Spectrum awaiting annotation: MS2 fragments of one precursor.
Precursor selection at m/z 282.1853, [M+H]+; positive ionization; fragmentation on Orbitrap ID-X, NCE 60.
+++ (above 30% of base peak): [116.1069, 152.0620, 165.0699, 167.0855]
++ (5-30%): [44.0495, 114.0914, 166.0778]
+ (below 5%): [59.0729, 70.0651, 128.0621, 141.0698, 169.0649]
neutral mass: 281.1780
precursor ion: C19H24NO+
formula: C19H23NO
rdbe: 9
class: Diphenylmethanes
groups: tertiary amine; benzene ring; piperidine
smiles: CN1CCC(OC(c2ccccc2)c2ccccc2)CC1
name: diphenylpyraline
